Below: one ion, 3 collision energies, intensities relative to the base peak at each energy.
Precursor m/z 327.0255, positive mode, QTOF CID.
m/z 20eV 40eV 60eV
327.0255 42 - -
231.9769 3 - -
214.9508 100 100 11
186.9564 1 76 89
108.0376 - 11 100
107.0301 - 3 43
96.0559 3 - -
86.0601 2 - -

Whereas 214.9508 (C8H5BrFO+) is the most intense fragment under gentle conditions, 108.0376 (C7H5F+) prevails under harsh ones.
Adduct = [M+H]+
Fragments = 214.9508 C8H5BrFO+; 186.9564 C7H5BrF+; 108.0376 C7H5F+; 107.0301 C7H4F+
Formula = C12H12BrFN4O
Smiles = Cn1cc(CNC(=O)c2cc(F)cc(Br)c2C)nn1
